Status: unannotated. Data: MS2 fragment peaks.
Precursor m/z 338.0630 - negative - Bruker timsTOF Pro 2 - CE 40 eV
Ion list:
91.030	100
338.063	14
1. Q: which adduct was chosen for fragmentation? [M-H]-
2. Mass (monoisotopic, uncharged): 339.0698
3. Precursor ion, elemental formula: C14H11ClF2N5O-
4. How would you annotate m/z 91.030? C5H3N2-
5. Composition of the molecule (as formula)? C14H12ClF2N5O
6. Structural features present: amide, benzene ring, imidazole, pyrazole, aryl chloride
7. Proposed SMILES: c1cn(CC(F)F)nc1C(=O)Nc1nc2cccc(Cl)c2n1C
8. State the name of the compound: N-(7-chloro-1-methyl-1H-1,3-benzodiazol-2-yl)-1-(2,2-difluoroethyl)-1H-pyrazole-3-carboxamide
